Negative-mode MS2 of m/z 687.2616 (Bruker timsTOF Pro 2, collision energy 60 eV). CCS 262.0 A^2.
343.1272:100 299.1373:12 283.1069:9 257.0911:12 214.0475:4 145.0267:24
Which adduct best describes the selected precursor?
[2M-H]-
MolecularFormula:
C16H19F3N2O3
Major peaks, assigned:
343.1272 C16H18F3N2O3-; 283.1069 C14H14F3N2O-; 257.0911 C12H12F3N2O-
Calc. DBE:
7
Anyone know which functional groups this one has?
carboxylic acid, amide, tertiary amine, benzene ring, piperazine, trifluoromethyl
Chemical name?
4-{4-[4-(trifluoromethyl)benzoyl]piperazin-1-yl}butanoic acid
Inferred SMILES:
O=C(O)CCCN1CCN(C(=O)c2ccc(C(F)(F)F)cc2)CC1
